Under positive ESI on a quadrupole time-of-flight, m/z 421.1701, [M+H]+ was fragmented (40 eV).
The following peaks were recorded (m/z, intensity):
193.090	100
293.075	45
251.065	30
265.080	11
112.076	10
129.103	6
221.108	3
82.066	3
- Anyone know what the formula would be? C23H24N4O2S
- What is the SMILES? NC(=O)C1CCN(C(=O)CSc2nc(-c3ccccc3)c(-c3ccccc3)[nH]2)CC1
